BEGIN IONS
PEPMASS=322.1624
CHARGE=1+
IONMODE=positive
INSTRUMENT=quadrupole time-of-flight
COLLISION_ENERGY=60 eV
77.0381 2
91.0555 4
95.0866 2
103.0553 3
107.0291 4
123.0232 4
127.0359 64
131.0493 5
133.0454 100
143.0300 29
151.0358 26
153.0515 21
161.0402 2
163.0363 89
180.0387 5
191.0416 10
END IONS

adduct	[M+H]+
fragments	180.0387 C10H6F2O+, 163.0363 C10H5F2+, 153.0515 C9H7F2+, 151.0358 C9H5F2+, 131.0493 C9H7O+, 127.0359 C7H5F2+, 107.0291 C7H4F+
formula	C18H21F2NO2
rdbe	8
groups	amide, benzene ring, aryl fluoride
smiles	CC1(C)C(NC(=O)C2CC2c2cccc(F)c2F)C2CCOC21
